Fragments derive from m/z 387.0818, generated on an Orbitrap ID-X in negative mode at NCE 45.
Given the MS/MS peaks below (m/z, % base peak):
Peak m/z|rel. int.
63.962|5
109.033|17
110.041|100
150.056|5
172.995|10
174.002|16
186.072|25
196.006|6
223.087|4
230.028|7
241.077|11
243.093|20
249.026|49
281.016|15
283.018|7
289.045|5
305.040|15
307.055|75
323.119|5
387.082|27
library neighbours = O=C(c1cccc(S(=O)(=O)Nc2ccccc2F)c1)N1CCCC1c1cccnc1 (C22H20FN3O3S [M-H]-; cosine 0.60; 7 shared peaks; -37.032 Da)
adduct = [M-H]-
formula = C19H17FN2O4S
fragments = 307.055 C17H11N2O2S-, 305.040 C14H10FN2O3S-, 110.041 C6H5FN-
rdbe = 12
groups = amide, aniline nitrogen, sulfonamide, benzene ring, furan, aryl fluoride
smiles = CN(Cc1ccco1)C(=O)c1cccc(S(=O)(=O)Nc2ccccc2F)c1
